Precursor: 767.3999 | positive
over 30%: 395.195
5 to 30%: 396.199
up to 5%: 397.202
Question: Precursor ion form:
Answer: [2M+Na]+
Question: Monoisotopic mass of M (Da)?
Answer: 372.2049
Question: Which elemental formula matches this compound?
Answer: C21H28N2O4
Question: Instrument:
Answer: Bruker timsTOF Pro 2
Question: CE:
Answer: 60 eV
Question: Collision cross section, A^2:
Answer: 272.5
